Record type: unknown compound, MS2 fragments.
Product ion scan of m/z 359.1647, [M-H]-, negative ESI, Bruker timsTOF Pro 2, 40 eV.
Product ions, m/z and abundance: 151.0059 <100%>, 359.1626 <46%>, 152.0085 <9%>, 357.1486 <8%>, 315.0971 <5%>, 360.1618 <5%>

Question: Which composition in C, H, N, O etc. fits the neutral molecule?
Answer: C19H25ClN4O
Question: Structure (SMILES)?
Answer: CN1CCCC12CCN(CCC(=O)Nc1ccc(C#N)c(Cl)c1)CC2
